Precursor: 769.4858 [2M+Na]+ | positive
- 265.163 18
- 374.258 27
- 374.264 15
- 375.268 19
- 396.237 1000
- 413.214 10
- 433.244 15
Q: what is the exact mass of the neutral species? 373.2478
What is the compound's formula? C20H31N5O2
Assign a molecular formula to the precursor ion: C40H62N10NaO4+
Write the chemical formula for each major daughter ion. 396.237 C20H31N5NaO2+
How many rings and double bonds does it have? 8
MS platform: Bruker timsTOF Pro 2
CE: 20 eV
Collision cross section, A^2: 272.9
